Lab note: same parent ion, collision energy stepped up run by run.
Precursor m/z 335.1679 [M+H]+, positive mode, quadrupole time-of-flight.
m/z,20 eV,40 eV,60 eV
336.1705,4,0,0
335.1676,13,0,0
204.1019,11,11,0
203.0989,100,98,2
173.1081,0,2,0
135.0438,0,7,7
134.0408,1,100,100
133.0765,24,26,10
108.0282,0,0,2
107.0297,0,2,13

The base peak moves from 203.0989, C12H12FN2+, at the lowest energy to 134.0408, C8H5FN+, at the highest.
Question: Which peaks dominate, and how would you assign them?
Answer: 203.0989 C12H12FN2+; 134.0408 C8H5FN+; 133.0765 C8H9N2+; 107.0297 C7H4F+
Question: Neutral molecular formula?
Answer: C20H19FN4
Question: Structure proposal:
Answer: Cc1ccc2[nH]c(C3CCCN3Cc3cccc(C#N)c3F)nc2c1
Question: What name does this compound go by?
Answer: 2-fluoro-3-{[2-(5-methyl-1H-1,3-benzodiazol-2-yl)pyrrolidin-1-yl]methyl}benzonitrile
